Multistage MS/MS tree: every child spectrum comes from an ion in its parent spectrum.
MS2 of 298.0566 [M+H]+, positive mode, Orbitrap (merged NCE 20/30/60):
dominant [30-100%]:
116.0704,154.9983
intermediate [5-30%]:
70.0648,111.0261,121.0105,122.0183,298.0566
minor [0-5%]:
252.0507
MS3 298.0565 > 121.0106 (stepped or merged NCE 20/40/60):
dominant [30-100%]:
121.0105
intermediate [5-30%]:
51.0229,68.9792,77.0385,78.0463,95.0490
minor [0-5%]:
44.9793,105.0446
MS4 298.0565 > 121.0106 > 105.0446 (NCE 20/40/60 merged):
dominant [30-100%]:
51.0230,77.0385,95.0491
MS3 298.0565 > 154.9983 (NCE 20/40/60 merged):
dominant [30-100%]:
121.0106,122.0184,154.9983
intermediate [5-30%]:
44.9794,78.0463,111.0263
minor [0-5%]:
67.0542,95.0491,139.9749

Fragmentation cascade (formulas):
C13H16NO3S2+ -(C6H11NO3S)-> C7H5S+
C13H16NO3S2+ -(C6H9NO3)-> C7H7S2+
{"formula": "C13H15NO3S2", "smiles": "C1Cc2sccc2C(C(=O)N2CCCC2C(=O)O)S1"}
